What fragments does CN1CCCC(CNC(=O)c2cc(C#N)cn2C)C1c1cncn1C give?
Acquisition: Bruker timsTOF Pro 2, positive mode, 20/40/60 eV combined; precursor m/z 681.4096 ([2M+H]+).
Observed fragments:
+++ (> 30 %): m/z 341.209 [C18H25N6O+]
++ (5–30 %): m/z 83.061 [C4H7N2+] 110.097 [C7H12N+] 259.156 [C14H19N4O+]
+ (≤ 5 %): m/z 310.167 [C17H20N5O+]
